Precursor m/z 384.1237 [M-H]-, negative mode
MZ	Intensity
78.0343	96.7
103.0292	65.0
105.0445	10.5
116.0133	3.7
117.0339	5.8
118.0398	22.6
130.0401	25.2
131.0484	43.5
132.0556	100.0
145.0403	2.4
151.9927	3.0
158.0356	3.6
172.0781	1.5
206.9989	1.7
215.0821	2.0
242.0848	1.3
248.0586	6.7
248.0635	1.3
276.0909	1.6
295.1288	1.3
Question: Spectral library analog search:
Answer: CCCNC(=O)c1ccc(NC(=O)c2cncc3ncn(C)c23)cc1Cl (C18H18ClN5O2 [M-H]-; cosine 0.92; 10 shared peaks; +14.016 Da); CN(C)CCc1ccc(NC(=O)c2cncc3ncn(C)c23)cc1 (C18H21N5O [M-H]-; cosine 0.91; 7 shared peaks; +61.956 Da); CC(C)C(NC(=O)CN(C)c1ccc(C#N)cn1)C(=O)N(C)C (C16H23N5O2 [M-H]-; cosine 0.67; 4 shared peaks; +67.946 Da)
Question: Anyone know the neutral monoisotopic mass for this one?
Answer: 385.1306
Question: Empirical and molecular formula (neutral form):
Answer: C19H20ClN5O2
Question: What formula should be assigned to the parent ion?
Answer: C19H19ClN5O2-
Question: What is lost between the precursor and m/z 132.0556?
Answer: C12H13ClN2O2
Question: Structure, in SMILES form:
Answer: CC(C)CNC(=O)c1ccc(NC(=O)c2cncc3ncn(C)c23)cc1Cl
Question: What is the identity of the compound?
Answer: N-{3-chloro-4-[(2-methylpropyl)carbamoyl]phenyl}-1-methyl-1H-imidazo[4,5-c]pyridine-7-carboxamide
Question: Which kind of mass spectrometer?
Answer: Bruker timsTOF Pro 2
Question: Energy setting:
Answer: 60 eV
Question: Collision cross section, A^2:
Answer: 212.7
